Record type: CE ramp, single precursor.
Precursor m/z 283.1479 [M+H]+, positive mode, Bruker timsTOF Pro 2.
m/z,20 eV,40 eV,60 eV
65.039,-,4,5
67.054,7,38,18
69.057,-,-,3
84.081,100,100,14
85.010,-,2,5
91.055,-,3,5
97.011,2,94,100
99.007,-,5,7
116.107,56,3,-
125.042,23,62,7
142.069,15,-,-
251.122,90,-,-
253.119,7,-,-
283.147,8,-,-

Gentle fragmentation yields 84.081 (C5H10N+) as the main ion, while stronger fragmentation makes 97.011 (C5H5S+) the main ion.
FRAGMENTS: 251.122 C13H19N2OS+; 142.069 C7H12NS+; 125.042 C7H9S+; 116.107 C6H14NO+; 97.011 C5H5S+; 84.081 C5H10N+; 67.054 C5H7+
FORMULA: C14H22N2O2S
SMILES: C(NC(=O)NCC1(OC)CCC1)C(C)c1ccsc1
